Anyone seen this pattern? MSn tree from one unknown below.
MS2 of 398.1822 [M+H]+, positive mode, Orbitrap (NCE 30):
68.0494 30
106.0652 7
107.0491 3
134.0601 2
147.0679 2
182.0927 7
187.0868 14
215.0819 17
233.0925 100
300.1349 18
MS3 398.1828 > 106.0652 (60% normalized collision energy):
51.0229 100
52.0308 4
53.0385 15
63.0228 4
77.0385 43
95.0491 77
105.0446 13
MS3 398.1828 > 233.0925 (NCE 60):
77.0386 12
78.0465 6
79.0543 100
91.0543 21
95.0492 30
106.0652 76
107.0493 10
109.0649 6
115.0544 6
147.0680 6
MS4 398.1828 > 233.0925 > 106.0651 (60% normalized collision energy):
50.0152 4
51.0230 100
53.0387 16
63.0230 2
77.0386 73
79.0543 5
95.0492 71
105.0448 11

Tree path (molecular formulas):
C20H24N5O4+ -(C13H16N4O4)-> C7H8N+
formula	C20H23N5O4
smiles	CCc1nnc(C2CC(O)CN2C(=O)C2=NN(c3cccc(C)c3)C(=O)CC2)o1
